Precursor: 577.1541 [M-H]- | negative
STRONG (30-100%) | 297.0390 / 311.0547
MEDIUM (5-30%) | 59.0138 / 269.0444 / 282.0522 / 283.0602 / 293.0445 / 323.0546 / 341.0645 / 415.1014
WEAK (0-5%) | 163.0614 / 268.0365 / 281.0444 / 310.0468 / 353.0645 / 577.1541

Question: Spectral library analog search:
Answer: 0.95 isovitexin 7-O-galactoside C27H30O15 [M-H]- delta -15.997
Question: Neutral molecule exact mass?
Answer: 578.1636
Question: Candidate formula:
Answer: C27H30O14
Question: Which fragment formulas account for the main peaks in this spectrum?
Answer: 341.0645 C18H13O7-; 311.0547 C17H11O6-; 297.0390 C16H9O6-; 283.0602 C16H11O5-; 282.0522 C16H10O5-
Question: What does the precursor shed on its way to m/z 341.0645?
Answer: C9H16O7
Question: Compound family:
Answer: Flavonoid glycosides
Question: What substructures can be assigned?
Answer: phenol; alcohol; glycoside; benzene ring
Question: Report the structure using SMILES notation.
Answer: CC1OC(Oc2cc(O)c3c(=O)cc(-c4ccc(O)cc4)oc3c2C2OC(CO)C(O)C(O)C2O)C(O)C(O)C1O
Question: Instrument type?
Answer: Orbitrap ID-X
Question: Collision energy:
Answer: NCE 45%
